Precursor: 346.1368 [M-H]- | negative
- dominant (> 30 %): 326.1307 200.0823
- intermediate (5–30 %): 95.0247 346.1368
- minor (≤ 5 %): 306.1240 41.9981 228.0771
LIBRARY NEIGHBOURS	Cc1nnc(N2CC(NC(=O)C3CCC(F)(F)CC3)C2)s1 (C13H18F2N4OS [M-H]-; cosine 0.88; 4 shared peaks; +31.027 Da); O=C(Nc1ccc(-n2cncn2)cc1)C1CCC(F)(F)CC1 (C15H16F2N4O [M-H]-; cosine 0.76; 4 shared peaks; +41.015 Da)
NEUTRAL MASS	347.1445
FORMULA	C18H19F2N3O2
FRAGMENTS	326.1307 C18H17FN3O2-; 306.1240 C18H16N3O2-; 200.0823 C11H10N3O-; 95.0247 C4H3N2O-
DIAGNOSTIC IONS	41.9981 = cyanate
RDBE	10
SMILES	O=C(Nc1cccc(Cn2cccnc2=O)c1)C1CCCC(F)(F)C1
NAME	3,3-difluoro-N-{3-[(2-oxo-1,2-dihydropyrimidin-1-yl)methyl]phenyl}cyclohexane-1-carboxamide
INSTRUMENT	Orbitrap ID-X
COLLISION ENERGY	NCE 30%
